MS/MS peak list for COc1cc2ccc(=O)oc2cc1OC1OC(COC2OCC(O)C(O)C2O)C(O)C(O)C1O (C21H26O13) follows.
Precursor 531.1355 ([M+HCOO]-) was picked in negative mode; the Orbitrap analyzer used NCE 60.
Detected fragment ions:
strong (>30%): 176.010 [C9H4O4-] 191.034 [C10H7O4-]
weak (<5%): 148.016 [C8H4O3-]
